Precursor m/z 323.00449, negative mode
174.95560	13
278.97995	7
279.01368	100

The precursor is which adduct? [M-H]-. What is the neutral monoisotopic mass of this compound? 324.0120. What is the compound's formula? C16H11Cl2FO2. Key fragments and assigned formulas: 279.01368 C15H10Cl2F-. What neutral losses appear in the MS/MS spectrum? CO2 (carbon dioxide) to 279.01368. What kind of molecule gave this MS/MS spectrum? Benzene and substituted derivatives / Biphenyls and derivatives. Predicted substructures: carboxylic acid, benzene ring, aryl fluoride, aryl chloride. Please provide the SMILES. O=C(O)C1(c2ccc(-c3ccc(Cl)c(Cl)c3)c(F)c2)CC1. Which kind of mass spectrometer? Orbitrap ID-X. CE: 20% (normalized).
